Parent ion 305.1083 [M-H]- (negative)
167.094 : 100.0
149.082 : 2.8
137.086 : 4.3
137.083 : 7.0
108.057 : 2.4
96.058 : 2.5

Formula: C14H18N4O2S
Fragments: 167.094 C7H11N4O-, 137.083 C6H9N4-
Groups: amide, morpholine, thiophene
Smiles: O=C(Cc1ccc(C)s1)N1CCOC(c2nc(C)n[nH]2)C1
Instrument: Bruker timsTOF Pro 2
Collision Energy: stepped 20/40 eV
Ccs: 175.4
